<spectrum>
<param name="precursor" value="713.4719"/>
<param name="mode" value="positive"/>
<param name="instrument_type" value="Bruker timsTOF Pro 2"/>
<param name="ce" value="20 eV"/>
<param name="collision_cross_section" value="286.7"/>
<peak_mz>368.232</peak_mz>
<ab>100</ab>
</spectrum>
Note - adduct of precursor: [2M+Na]+
What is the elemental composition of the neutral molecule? C20H31N3O2
Give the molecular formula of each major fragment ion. 368.232 C20H31N3NaO2+
